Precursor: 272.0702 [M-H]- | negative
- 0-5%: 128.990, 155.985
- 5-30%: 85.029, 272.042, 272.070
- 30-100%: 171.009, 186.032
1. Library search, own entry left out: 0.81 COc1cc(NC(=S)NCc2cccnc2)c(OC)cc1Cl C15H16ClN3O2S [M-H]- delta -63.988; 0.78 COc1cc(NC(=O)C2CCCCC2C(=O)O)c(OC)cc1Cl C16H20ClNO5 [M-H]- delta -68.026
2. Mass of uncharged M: 273.0768
3. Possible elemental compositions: C13H11F4NO (-0.7 ppm), C8H17FNO6P (-1.0 ppm), C12H16ClNO4 (+2.5 ppm), C16H10F3N (+3.5 ppm), C14H7N7 (+4.3 ppm); 18 CHNOPSFCl formulas within 5 ppm
4. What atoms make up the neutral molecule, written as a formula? C12H16ClNO4
5. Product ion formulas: 186.032 C8H9ClNO2-, 85.029 C4H5O2-
6. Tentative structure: COc1cc(NC(=O)CCCO)c(OC)cc1Cl
7. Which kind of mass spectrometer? Orbitrap ID-X
8. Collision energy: NCE 20
